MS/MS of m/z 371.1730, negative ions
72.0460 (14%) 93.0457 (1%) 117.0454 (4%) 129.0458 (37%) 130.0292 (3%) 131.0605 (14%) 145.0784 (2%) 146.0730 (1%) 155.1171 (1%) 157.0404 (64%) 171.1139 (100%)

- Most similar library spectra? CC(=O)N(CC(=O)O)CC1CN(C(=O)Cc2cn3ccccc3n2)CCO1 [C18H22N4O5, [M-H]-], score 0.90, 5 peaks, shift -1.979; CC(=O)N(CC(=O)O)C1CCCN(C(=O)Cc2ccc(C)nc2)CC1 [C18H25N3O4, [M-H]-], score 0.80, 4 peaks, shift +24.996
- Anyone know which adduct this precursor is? [M-H]-
- Top-ranked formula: C19H24N4O4
- Which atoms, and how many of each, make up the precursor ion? C19H23N4O4-
- Tentative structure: CC(=O)N(CC(=O)O)C1CCCN(C(=O)Cc2cn3ccccc3n2)CC1
- MS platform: Bruker timsTOF Pro 2
- Energy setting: 60 eV
- CCS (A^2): 184.3
